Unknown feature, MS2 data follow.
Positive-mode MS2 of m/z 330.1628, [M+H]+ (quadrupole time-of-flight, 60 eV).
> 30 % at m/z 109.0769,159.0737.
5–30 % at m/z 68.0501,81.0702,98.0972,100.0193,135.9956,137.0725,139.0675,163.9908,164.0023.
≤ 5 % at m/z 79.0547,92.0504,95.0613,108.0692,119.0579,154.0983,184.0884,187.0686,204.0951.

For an [M+H]+ ion, the uncharged species has mass 330.1628 - 1.0073 = 329.1555 Da.
Note: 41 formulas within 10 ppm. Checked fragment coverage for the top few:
C16H25FNO3P -0.3 ppm, 100%
C15H21F2N3O3 +1.3 ppm, 100%
C9H22F2N7O2P +4.4 ppm, 93%
C8H18F3N9O2 +6.0 ppm, 88%
C13H20F5N3O +8.7 ppm, 87%
Tie-break: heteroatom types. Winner C15H21F2N3O3 (+1.3 ppm, RDBE 6); runner-up C16H25FNO3P needs more element kinds.
Fragment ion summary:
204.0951 C8H12F2N3O+, loss of C7H10O2
184.0884 C8H11FN3O+, loss of C7H11FO2
159.0737 C7H9F2N2+, loss of C8H13NO3
98.0972 C6H12N+, loss of C9H10F2N2O3
81.0702 C6H9+, loss of C9H13F2N3O3
79.0547 C6H7+, loss of C9H15F2N3O3
68.0501 C4H6N+, loss of C11H16F2N2O3
Bond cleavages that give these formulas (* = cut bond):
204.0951 *NC(=O)Cc1c(C)nn(C(F)F)c1C
159.0737 *Cc1c(C)nn(C(F)F)c1C
98.0972 *NC1(*)CCCCC1
81.0702 *C1(*)CCCCC1
The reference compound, Cc1nn(C(F)F)c(C)c1CC(=O)NC1(C(=O)O)CCCCC1, has the formula C15H21F2N3O3.
